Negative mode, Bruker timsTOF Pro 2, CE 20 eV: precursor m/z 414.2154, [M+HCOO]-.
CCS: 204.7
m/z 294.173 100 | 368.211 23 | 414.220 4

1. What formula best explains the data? C20H27N5O2
2. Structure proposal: CCC(Cc1ccc(C)cc1)N(C)c1ncnc2c1ncn2C(CO)CO
